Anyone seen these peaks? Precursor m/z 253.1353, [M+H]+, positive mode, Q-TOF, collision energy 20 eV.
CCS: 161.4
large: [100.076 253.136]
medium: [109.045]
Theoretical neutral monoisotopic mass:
252.1274
Top-ranked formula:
C13H17FN2O2
Characteristic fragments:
109.045 = fluorobenzyl, 100.076 = methylene-morpholinium
What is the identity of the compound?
N-[(4-fluorophenyl)methyl]-2-(morpholin-4-yl)acetamide
Tentative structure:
O=C(CN1CCOCC1)NCc1ccc(F)cc1
